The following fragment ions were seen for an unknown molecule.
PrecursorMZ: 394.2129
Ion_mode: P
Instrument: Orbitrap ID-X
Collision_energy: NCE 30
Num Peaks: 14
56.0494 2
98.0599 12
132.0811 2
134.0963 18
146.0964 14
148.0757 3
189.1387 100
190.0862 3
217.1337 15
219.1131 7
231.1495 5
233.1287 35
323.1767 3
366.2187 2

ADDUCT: [M+H]+
NEUTRAL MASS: 393.2052
PRECURSOR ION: C23H28N3O3+
FRAGMENTS: 233.1287 C13H17N2O2+, 231.1495 C14H19N2O+, 219.1131 C12H15N2O2+, 217.1337 C13H17N2O+, 189.1387 C12H17N2+, 146.0964 C10H12N+, 134.0963 C9H12N+, 98.0599 C5H8NO+
FORMULA: C23H27N3O3
RDBE: 12
GROUPS: amide, lactam, tertiary amine, benzene ring
SMILES: O=C1NCCCN(CCC(=O)N2CCOc3ccccc32)C1Cc1ccccc1
NAME: 3-benzyl-4-[3-(3,4-dihydro-2H-1,4-benzoxazin-4-yl)-3-oxopropyl]-1,4-diazepan-2-one
